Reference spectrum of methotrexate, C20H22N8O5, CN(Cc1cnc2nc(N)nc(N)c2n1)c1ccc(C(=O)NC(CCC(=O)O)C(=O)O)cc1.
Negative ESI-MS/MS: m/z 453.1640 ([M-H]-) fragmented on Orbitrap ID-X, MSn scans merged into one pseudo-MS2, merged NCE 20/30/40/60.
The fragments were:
mz,intensity,formula
453.1626,100,C20H21N8O5-
409.1729,23,C19H21N8O3-
324.1199,67,
174.0655,25,C7H6N6-
150.0558,19,C8H8NO2-
149.0715,12,C8H9N2O-
132.0437,25,
106.0660,16,C7H8N-
